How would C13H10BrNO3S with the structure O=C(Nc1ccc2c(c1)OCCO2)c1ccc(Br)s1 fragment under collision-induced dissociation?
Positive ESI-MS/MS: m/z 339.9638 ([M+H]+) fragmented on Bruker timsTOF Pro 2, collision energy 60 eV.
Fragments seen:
30-100%: m/z 81.987; 160.906; 188.901
5-30%: m/z 77.038; 80.013; 104.050; 106.029; 116.934; 150.056
CCS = 166.5
